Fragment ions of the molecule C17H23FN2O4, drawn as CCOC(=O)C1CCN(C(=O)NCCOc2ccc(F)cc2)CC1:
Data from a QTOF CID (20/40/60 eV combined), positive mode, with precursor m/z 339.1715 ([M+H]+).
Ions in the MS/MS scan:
(67.0546,8)[C5H7+] (82.0651,3)[C5H8N+] (84.0811,49)[C5H10N+] (94.0657,8) (95.0497,2)[C6H7O+] (110.0607,11) (112.0765,33)[C6H10NO+] (112.1131,6)[C7H14N+] (113.0601,4)[C6H9O2+] (128.0714,30)[C6H10NO2+] (130.0866,2)[C6H12NO2+] (138.0559,4) (156.1027,57)[C8H14NO2+] (158.1184,31)[C8H16NO2+] (184.0976,100) (199.1082,8)[C9H15N2O3+] (227.1392,10)[C11H19N2O3+] (339.1718,37)[C17H24FN2O4+]
Ion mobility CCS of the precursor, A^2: 183.8
